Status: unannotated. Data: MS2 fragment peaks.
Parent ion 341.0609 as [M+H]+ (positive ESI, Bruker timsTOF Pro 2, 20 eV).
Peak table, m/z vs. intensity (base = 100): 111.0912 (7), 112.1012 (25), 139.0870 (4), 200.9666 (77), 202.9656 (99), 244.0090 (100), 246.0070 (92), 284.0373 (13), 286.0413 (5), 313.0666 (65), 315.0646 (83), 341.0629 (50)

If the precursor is [M+H]+, then M = 341.0609 - 1.0073 = 340.0536 Da.
Elemental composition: C13H17BrN4O2, +0.4 ppm, RDBE 7.
What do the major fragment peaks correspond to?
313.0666 C12H18BrN4O+, loss of carbon monoxide (CO)
284.0373 C11H15BrN3O+, loss of C2H3NO
244.0090 C8H11BrN3O+, loss of C5H7NO
200.9666 C6H6BrN2O+, loss of C7H12N2O
139.0870 C7H11N2O+, loss of C6H7BrN2O
112.1012 C6H12N2+, loss of C7H6BrN2O2
111.0912 C6H11N2+, loss of C7H7BrN2O2
Give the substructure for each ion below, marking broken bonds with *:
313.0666 *CN(CCN(*)C1CC1)C(=O)c1nn(CC)cc1Br
200.9666 *C(=O)c1nn(CC)cc1Br
139.0870 *N1CCN(C2CC2)C(=O)C1
Output: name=4-(4-bromo-1-ethyl-1H-pyrazole-3-carbonyl)-1-cyclopropylpiperazin-2-one; formula=C13H17BrN4O2; smiles=CCn1cc(Br)c(C(=O)N2CCN(C3CC3)C(=O)C2)n1
